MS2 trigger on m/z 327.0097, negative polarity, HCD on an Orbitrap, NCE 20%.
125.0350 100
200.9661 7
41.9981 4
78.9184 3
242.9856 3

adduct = [M-H]-
formula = C11H13BrN4O3
name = 1-{[(5-bromo-1-methyl-2-oxo-1,2-dihydropyridin-3-yl)carbamoyl]amino}cyclopropane-1-carboxamide
smiles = Cn1cc(Br)cc(NC(=O)NC2(C(N)=O)CC2)c1=O
